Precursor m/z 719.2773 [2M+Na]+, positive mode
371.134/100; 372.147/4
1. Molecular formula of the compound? C17H16N8O
2. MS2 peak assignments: 371.134 C17H16N8NaO+
3. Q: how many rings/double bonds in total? 14
4. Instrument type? Bruker timsTOF Pro 2
5. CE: 40 eV
6. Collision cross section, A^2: 244.1
